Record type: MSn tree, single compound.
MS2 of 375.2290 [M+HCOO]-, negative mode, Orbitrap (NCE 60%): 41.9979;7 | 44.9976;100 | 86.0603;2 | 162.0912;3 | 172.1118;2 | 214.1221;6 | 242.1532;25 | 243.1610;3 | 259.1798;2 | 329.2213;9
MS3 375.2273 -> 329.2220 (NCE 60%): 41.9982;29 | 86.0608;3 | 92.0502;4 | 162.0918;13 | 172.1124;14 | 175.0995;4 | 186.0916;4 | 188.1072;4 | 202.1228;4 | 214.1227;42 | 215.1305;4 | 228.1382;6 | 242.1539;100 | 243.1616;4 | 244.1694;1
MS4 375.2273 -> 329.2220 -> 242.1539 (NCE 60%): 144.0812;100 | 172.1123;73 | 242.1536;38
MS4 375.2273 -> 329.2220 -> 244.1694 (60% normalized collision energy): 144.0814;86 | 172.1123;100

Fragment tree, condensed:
C21H31N2O4- -(CH2O2)-> C20H29N2O2- -(C4H9NO)-> C16H20NO-
C21H31N2O4- -(CH2O2)-> C20H29N2O2- -(C4H7NO)-> C16H22NO-
Question: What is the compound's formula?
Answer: C20H30N2O2
Question: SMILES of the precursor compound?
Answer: CC(C)NC(=O)C1(c2ccc(NC(=O)C(C)C)cc2)CCCCC1
